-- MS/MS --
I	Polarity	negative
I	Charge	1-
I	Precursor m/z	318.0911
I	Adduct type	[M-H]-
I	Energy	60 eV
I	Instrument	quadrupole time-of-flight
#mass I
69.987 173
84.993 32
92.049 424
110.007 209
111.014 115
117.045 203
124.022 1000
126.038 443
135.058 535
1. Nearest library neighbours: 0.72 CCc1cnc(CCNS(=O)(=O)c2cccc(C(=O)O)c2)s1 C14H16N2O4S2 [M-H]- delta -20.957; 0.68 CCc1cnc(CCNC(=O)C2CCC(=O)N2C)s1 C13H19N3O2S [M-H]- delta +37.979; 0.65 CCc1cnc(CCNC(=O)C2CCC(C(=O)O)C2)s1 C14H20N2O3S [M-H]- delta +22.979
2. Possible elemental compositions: C15H17N3O3S (-2.1 ppm), C17H18ClNO3 (+2.7 ppm), C10H14F5N3O3 (+8.9 ppm); 59 CHNOPSFCl formulas within 10 ppm
3. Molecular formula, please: C15H17N3O3S
4. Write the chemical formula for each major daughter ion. 135.058 C7H7N2O-, 126.038 C6H8NS-, 124.022 C6H6NS-, 110.007 C5H4NS-, 92.049 C6H6N-
5. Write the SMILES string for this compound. CCc1cnc(CCNC(=O)c2ccc(C(=O)O)c(C)n2)s1
